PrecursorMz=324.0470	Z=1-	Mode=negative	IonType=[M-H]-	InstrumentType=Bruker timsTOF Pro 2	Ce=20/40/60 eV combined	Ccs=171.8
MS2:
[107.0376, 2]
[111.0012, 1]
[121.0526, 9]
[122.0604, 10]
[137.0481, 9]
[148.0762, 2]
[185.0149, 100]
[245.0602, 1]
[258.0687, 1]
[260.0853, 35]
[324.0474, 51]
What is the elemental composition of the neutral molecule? C15H16ClNO3S. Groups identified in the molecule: sulfone; benzene ring; pyridine; aryl chloride. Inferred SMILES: CC(c1ccc(Cl)cc1)S(=O)(=O)Cc1ccn(C)c(=O)c1.
